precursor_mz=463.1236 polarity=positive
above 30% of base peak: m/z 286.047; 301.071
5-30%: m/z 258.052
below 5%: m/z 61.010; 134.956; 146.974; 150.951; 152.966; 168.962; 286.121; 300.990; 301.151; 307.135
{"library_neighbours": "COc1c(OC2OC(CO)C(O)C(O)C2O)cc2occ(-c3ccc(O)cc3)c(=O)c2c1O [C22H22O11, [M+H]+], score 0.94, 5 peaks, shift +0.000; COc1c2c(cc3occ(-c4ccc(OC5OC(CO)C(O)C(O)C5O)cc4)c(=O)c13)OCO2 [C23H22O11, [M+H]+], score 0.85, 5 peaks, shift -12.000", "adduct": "[M+H]+", "formula": "C22H22O11", "fragments": "301.071 C16H13O6+; 286.047 C15H10O6+; 258.052 C14H10O5+", "neutral_losses": "C6H10O5 (an anhydrohexose) to 301.071", "np_class": "Shikimates and Phenylpropanoids / Flavonoids / Flavones", "smiles": "COc1ccc(-c2cc(=O)c3c(O)cc(OC4OC(CO)C(O)C(O)C4O)cc3o2)cc1O", "instrument": "Orbitrap ID-X", "collision_energy": "NCE 60%"}
